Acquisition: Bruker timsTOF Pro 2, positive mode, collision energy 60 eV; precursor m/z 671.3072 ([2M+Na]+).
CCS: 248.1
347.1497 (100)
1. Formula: C18H20N4O2
